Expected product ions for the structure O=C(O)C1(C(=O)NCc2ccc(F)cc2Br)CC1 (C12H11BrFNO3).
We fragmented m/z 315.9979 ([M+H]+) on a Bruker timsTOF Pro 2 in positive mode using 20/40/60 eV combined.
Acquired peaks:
abundant [over 30%]: 186.9561
less abundant [5 to 30%]: 107.0299 / 108.0377
